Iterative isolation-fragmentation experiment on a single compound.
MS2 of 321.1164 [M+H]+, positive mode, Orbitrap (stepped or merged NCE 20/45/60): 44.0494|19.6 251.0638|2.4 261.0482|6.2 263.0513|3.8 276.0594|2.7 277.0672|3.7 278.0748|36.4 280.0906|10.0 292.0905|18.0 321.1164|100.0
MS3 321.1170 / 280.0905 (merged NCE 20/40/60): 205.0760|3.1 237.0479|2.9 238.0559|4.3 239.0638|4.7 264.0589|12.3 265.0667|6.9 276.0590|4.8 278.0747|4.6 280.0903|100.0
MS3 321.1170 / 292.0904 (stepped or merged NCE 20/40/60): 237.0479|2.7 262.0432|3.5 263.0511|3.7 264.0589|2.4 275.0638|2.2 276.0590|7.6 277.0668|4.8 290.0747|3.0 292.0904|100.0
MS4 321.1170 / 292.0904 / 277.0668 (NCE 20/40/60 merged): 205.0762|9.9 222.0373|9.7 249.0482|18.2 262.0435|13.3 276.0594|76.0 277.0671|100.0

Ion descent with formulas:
C18H17N4S+, minus C2H3N gives C16H14N3S+
C18H17N4S+, minus CH3N gives C17H14N3S+, minus CH3 gives C16H11N3S+
FORMULA	C18H16N4S
SMILES	CN1CCc2nc3sc(C#N)c(N)c3c(-c3ccccc3)c2C1
